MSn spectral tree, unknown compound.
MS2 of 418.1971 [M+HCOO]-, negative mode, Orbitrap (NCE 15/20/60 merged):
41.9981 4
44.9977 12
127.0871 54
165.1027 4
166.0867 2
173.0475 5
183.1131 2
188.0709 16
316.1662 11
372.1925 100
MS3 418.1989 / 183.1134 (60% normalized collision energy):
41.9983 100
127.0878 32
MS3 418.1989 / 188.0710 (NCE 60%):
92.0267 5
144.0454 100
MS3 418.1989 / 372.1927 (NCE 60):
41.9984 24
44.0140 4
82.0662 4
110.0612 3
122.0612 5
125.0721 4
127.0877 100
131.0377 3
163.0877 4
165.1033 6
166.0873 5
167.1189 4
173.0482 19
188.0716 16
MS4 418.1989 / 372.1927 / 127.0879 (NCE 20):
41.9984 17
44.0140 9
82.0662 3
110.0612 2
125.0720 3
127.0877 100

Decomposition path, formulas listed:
C21H28N3O6-, minus C12H13NO4 gives C9H15N2O2-
C21H28N3O6-, minus C10H18N2O4 gives C11H10NO2-
C21H28N3O6-, minus CH2O2 gives C20H26N3O4-, minus C14H15NO3 gives C6H11N2O-
1. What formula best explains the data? C20H27N3O4
2. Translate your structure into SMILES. CCC(=O)N1CCCCC1C(=O)NC1CC(=O)N(c2cccc(OC)c2)C1
